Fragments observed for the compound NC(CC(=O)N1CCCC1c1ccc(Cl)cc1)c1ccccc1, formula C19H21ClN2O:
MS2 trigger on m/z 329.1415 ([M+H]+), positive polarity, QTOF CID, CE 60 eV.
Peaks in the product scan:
- above 30% of base peak: 125.016,128.063,129.070,130.078
- 5-30%: 79.055,103.055,106.066,115.055,127.055,138.011,165.047,180.058
